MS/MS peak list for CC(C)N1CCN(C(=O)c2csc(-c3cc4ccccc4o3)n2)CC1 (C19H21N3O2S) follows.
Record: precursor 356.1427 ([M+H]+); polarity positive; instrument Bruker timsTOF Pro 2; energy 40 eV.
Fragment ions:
228.0119|100 (C12H6NO2S+)
271.0539|76 (C14H11N2O2S+)
227.0280|32 (C12H7N2OS+)
156.0452|27
297.0693|15 (C16H13N2O2S+)
200.0168|13 (C11H6NOS+)
230.0083|6
273.0522|6
314.0968|3 (C16H16N3O2S+)
296.0851|3 (C16H14N3OS+)
149.0067|3
246.0221|2
CCS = 184.8
